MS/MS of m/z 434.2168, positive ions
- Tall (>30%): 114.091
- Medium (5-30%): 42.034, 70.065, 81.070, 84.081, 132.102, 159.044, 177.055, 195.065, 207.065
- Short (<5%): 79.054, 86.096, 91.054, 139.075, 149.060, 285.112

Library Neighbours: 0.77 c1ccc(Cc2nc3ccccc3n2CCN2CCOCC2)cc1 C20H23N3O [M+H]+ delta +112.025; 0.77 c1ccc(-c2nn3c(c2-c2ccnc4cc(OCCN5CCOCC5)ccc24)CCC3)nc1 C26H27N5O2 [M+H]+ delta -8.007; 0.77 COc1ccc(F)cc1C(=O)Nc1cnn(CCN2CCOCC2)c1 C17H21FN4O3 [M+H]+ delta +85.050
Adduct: [M+H]+
Formula: C23H31NO7
Class: Organoheterocyclic compounds > Isocoumarans > Isobenzofuranones
Smiles: COc1c(C)c2c(c(O)c1CC=C(C)CCC(=O)OCCN1CCOCC1)C(=O)OC2
Name: mycophenolate mofetil
Instrument: Orbitrap ID-X
Collision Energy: 60% (normalized)
